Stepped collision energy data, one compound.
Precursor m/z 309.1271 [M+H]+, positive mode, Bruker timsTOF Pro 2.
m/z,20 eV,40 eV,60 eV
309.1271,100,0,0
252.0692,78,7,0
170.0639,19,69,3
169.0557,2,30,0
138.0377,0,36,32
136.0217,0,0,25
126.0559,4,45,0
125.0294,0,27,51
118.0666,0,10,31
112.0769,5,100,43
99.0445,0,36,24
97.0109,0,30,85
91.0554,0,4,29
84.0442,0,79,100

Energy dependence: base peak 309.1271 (C15H21N2O3S+) at low CE -> 84.0442 (C4H6NO+) at high CE.
{"formula": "C15H20N2O3S", "smiles": "CCN1CC(C(=O)N2CCOC(c3cccs3)C2)CC1=O", "name": "1-ethyl-4-[2-(thiophen-2-yl)morpholine-4-carbonyl]pyrrolidin-2-one"}
